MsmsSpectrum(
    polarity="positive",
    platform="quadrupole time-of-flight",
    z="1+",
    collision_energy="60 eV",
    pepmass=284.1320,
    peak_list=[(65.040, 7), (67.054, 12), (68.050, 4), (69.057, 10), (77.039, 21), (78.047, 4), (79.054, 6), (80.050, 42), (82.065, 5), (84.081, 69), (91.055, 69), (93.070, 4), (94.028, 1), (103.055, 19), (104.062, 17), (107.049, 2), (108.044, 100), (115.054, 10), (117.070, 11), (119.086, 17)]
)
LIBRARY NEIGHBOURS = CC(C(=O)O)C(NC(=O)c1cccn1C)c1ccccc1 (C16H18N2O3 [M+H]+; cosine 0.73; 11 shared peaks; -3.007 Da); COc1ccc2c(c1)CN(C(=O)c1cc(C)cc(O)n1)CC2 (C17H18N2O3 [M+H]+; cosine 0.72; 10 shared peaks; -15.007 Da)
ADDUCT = [M+H]+
NEUTRAL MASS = 283.1242
CANDIDATE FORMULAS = C7H21N7OS2 (-0.6 ppm), C12H15F2N5O (+0.9 ppm), C14H21NO3S (+1.8 ppm), C11H20ClF2N3O (-5.6 ppm), C13H24Cl2FN (-8.0 ppm); 18 CHNOPSFCl formulas within 10 ppm
FORMULA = C14H21NO3S
DIAGNOSTIC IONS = 77.039 = phenyl
SMILES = Cc1cc(C)c(S(=O)(=O)NCC2CCCO2)c(C)c1
